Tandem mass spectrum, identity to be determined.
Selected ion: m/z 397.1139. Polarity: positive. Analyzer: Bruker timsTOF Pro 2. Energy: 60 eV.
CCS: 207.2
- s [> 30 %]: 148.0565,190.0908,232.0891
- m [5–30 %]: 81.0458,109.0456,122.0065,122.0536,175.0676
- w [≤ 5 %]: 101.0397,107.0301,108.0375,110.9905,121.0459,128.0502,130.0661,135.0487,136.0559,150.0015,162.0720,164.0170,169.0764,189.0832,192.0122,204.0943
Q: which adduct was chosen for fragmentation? [M+H]+
Determine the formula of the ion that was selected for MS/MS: C20H18FN4O2S+
Which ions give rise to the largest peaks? 232.0891 C12H11FN3O+, 175.0676 C10H8FN2+, 109.0456 C7H6F+
Neutral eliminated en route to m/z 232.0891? C8H7NOS
Provide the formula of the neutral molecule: C20H17FN4O2S
Compound: N-{[3-fluoro-4-(2-methyl-1H-imidazol-1-yl)phenyl]methyl}-5-methyl-2-(thiophen-2-yl)-1,3-oxazole-4-carboxamide
Can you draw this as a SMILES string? Cc1oc(-c2cccs2)nc1C(=O)NCc1ccc(-n2ccnc2C)c(F)c1
